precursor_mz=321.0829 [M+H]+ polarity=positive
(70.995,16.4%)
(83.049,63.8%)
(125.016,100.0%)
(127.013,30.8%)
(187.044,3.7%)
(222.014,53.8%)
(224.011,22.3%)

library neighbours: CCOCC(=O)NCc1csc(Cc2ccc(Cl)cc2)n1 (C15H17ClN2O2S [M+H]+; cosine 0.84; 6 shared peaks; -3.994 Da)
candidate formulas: C19H10F2N2O (-1.5 ppm), C16H17ClN2OS (+1.9 ppm), C10H13FN4O7 (-3.8 ppm), C17H12N4OS (+7.6 ppm), C13H21ClN2OS2 (-8.6 ppm); 80 CHNOPSFCl formulas within 10 ppm
formula: C16H17ClN2OS
fragments: 222.014 C11H9ClNS+, 187.044 C11H9NS+, 125.016 C7H6Cl+, 83.049 C5H7O+
diagnostic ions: 125.016 = chlorobenzyl
name: N-({2-[(4-chlorophenyl)methyl]-1,3-thiazol-4-yl}methyl)-1-methylcyclopropane-1-carboxamide
smiles: CC1(C(=O)NCc2csc(Cc3ccc(Cl)cc3)n2)CC1
instrument: Bruker timsTOF Pro 2
collision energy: 40 eV
ccs: 172.2
